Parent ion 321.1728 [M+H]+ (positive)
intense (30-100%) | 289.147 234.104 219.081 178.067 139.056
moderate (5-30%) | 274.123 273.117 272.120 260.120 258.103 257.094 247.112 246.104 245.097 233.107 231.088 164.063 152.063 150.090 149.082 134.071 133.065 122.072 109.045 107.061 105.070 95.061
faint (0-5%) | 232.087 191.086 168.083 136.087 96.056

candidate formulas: C16H21FN4O2 (+2.1 ppm), C16H30ClO2P (-5.2 ppm), C19H20N4O (+5.7 ppm), C13H25FN4O2S (-8.4 ppm); 28 CHNOPSFCl formulas within 10 ppm
formula: C16H21FN4O2
smiles: COCc1nc2n(n1)CC(NCc1cccc(OC)c1F)CC2
name: N-[(2-fluoro-3-methoxyphenyl)methyl]-2-(methoxymethyl)-5H,6H,7H,8H-[1,2,4]triazolo[1,5-a]pyridin-6-amine
instrument: Bruker timsTOF Pro 2
collision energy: 40 eV
ccs: 174.8
